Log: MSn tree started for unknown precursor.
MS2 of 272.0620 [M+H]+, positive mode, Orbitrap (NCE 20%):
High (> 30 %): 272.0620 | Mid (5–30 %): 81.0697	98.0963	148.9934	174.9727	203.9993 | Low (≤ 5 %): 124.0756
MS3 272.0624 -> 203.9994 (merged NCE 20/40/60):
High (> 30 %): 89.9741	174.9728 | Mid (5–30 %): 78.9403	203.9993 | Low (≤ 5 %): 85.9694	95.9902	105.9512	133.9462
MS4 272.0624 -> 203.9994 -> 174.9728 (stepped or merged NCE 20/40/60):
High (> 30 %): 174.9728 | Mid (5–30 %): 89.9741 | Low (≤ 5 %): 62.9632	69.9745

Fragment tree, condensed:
C11H15ClN3OS+ -(C5H8)-> C6H7ClN3OS+ -(CH3N)-> C5H4ClN2OS+
Which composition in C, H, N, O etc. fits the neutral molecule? C11H14ClN3OS
Canonical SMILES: Cc1nsc(NC(=O)N2CC3CCCC32)c1Cl
